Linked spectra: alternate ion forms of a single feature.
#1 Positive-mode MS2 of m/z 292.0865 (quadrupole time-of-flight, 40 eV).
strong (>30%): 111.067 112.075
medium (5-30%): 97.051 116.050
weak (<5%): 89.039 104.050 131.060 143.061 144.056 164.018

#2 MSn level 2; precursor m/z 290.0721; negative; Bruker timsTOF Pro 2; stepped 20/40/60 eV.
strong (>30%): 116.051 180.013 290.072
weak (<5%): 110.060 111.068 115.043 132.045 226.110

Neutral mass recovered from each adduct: 291.0792 from 292.0865 as [M+H]+; 291.0794 from 290.0721 as [M-H]-.
Chemical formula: C12H13N5O2S. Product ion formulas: from the [M+H]+ precursor, 116.050 C8H6N+; 111.067 C4H7N4+; 97.051 C3H5N4+; 89.039 C7H5+. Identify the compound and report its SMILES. CCc1n[nH]c(NS(=O)(=O)c2cccc(CC#N)c2)n1. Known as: 3-(cyanomethyl)-N-(3-ethyl-1H-1,2,4-triazol-5-yl)benzene-1-sulfonamide.
